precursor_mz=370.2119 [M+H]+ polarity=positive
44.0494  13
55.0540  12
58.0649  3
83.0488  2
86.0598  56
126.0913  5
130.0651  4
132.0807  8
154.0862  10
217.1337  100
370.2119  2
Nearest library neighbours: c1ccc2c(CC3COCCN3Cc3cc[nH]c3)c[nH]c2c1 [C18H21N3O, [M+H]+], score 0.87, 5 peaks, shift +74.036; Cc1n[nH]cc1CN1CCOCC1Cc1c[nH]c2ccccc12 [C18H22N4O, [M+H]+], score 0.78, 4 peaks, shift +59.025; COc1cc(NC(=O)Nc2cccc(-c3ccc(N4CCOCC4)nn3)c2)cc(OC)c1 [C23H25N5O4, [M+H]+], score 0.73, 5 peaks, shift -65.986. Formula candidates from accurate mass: C19H29F2N3S (-1.1 ppm), C21H27N3O3 (-1.7 ppm), C16H27F4N3O2 (+1.9 ppm); 23 CHNOPSFCl formulas within 5 ppm. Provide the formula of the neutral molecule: C21H27N3O3. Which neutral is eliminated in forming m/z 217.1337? C8H11NO2. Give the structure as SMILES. CC(NC(=O)C1CCC1)C(=O)N1CCOCC1Cc1c[nH]c2ccccc12. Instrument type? Orbitrap ID-X. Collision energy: stepped or merged NCE 15/20/60.
